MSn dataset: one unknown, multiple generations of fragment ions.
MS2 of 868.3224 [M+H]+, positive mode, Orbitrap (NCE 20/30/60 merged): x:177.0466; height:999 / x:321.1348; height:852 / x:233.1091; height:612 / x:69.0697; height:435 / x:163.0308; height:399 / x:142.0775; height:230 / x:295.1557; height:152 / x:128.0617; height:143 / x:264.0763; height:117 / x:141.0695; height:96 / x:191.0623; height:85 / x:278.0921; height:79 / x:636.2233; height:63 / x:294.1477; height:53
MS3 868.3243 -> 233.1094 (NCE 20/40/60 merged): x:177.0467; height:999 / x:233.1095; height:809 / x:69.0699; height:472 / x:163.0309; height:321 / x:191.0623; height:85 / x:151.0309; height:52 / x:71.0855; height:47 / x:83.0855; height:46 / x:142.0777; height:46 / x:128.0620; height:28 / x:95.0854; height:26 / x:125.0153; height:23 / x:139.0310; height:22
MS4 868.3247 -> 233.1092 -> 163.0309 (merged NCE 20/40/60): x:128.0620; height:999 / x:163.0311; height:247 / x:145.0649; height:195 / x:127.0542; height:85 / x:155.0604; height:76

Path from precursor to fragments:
C45H51ClN7O7S+ -(C30H33N7O7S)-> C15H18Cl+
FORMULA	C45H50ClN7O7S
CLASS	Piperazines
SMILES	CC1(C)CCC(CN2CCN(c3ccc(C(=O)NS(=O)(=O)c4ccc(NCC5CCOCC5)c([N+](=O)[O-])c4)c(Oc4cnc5[nH]ccc5c4)c3)CC2)=C(c2ccc(Cl)cc2)C1
NAME	Venetoclax
